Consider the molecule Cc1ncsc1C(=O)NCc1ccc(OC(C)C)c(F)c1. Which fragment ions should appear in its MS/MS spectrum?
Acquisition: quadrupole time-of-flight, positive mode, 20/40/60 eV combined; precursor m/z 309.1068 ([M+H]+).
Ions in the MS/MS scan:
- INTENSE (>30%): 100.022, 125.040, 309.107
- MODERATE (5-30%): 73.011, 77.039, 105.034, 126.001, 143.028, 267.060
- FAINT (<5%): 99.014, 142.019, 155.028
